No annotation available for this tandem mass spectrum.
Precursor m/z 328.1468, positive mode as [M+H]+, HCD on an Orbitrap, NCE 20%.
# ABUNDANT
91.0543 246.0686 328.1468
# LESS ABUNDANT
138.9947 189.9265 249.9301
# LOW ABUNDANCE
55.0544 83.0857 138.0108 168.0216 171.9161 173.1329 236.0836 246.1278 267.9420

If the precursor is [M+H]+, then M = 328.1468 - 1.0073 = 327.1395 Da.
For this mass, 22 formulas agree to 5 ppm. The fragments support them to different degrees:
C20H22ClNO +1.6 ppm, 92%
C11H18FN9S +1.6 ppm, 91%
C19H22NO2P +2.2 ppm, 92%
Tied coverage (C20H22ClNO / C19H22NO2P). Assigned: C20H22ClNO | +1.6 ppm | RDBE 10
Product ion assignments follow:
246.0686 C14H13ClNO+, loss of C6H10
168.0216 C8H7ClNO+, loss of C12H16
138.9947 C7H4ClO+, loss of C13H19N
91.0543 C7H7+, loss of C13H16ClNO; benzyl/tropylium
Which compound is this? FPS-ZM1, C20H22ClNO, SMILES O=C(c1ccc(Cl)cc1)N(Cc1ccccc1)C1CCCCC1.
